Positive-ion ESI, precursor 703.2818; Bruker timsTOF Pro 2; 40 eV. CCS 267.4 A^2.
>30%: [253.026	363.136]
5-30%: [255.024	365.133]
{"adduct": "[2M+Na]+", "formula": "C16H24N2O4S", "precursor_ion": "C32H48N4NaO8S2+", "smiles": "CN(CC(=O)OC1CCCCCCC1)S(=O)(=O)c1cccnc1"}
